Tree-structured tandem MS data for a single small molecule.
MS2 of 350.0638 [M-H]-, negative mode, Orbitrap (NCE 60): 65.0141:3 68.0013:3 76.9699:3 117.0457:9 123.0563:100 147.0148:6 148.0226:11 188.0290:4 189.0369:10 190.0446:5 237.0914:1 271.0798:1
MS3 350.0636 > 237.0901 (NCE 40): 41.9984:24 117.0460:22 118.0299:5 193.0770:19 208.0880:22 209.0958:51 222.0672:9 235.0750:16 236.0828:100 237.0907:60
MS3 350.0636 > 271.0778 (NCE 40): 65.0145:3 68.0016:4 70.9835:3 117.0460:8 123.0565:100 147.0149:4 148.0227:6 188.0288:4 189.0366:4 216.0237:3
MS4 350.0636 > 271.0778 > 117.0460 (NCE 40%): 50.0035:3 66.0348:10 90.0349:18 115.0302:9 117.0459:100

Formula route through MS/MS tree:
C15H16N3O3S2- -(CH3O2S)-> C14H13N3OS-
{"formula": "C15H17N3O3S2", "smiles": "C=CCCC(=O)Nc1nc(-c2ccc(NS(C)(=O)=O)cc2)cs1"}
